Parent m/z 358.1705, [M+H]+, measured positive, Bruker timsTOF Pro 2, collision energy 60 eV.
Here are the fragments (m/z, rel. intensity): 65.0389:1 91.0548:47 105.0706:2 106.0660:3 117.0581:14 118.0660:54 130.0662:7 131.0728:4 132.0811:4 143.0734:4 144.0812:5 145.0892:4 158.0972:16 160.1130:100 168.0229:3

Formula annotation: C18H23N5OS
Annotated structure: CN(Cc1ccccc1N1CCCC1)C(=O)Nc1nnc(C2CC2)s1
